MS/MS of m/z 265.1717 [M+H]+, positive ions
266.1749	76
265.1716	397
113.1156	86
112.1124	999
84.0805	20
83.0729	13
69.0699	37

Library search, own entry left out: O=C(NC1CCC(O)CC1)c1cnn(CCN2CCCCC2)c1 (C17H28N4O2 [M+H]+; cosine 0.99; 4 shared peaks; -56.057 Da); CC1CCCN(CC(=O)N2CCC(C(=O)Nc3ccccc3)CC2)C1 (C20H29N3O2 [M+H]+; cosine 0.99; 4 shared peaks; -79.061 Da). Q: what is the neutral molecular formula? C15H21FN2O. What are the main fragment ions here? 112.1124 C7H14N+; 69.0699 C5H9+. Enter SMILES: c1c(F)ccc(C)c1NC(=O)CN1CCCC(C)C1. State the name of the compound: N-(5-fluoro-2-methylphenyl)-2-(3-methylpiperidin-1-yl)acetamide. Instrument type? Bruker timsTOF Pro 2. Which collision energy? 20/40/60 eV combined. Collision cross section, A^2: 164.7.
